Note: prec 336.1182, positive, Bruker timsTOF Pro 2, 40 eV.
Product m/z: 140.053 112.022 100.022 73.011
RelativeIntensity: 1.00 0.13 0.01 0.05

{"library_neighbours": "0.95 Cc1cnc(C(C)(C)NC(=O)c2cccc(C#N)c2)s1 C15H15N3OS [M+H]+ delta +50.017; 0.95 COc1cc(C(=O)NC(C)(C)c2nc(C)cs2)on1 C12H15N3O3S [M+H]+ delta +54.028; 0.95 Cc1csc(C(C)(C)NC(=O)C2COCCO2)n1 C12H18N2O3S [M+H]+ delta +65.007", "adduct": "[M+H]+", "candidate_formulas": "C11H21F3NO5P (-0.1 ppm), C16H18FN3O2S (+1.6 ppm), C18H19ClFNO2 (+6.2 ppm), C9H19F2N3O8 (-9.2 ppm), C21H18ClNO (+9.6 ppm); 68 CHNOPSFCl formulas within 10 ppm", "formula": "C16H18FN3O2S", "fragments": "140.053 C7H10NS+", "smiles": "CCC(NC(=O)C(=O)Nc1ccc(C)cc1F)c1ncc(C)s1"}
